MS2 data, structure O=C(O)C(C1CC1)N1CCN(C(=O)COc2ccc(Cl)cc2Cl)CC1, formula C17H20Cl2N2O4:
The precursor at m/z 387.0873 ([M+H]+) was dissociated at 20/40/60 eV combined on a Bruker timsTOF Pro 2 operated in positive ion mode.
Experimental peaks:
m/z;relative abundance;label
387.0880;100;C17H21Cl2N2O4+
289.0508;32;C12H15Cl2N2O2+
341.0827;20;C16H19Cl2N2O2+
96.0811;7;C6H10N+
246.0083;5;C10H10Cl2NO2+
68.0501;5;C4H6N+
82.0657;4;C5H8N+
87.0924;4;C4H11N2+
Ion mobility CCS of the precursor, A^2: 185.8
